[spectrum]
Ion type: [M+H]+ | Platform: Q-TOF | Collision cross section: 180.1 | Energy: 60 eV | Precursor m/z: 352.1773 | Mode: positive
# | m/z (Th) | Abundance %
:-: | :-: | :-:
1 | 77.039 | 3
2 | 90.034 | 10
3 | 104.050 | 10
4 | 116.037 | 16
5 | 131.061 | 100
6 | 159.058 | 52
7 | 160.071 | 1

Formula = C19H21N5O2
Fragments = 131.061 C8H7N2+, 116.037 C7H4N2+, 104.050 C7H6N+, 90.034 C6H4N+, 77.039 C6H5+
Diagnostic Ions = 77.039 = phenyl
Rdbe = 12
Groups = amide, methoxy, benzene ring, pyridine, piperazine, imidazole
Smiles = COc1ccnc(N2CCN(C(=O)c3ccc4c(c3)ncn4C)CC2)c1
